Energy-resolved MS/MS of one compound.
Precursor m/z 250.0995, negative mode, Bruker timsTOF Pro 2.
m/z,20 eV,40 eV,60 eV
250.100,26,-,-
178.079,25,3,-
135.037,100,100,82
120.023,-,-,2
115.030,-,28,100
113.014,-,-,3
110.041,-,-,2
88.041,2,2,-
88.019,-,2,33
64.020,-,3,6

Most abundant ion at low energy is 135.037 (C7H4FN2-); at high energy it is 115.030 (C7H3N2-).
Adduct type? [M-H]-
Molecular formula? C12H14FN3O2
Deduced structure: COCC(=O)NCCNc1cccc(F)c1C#N
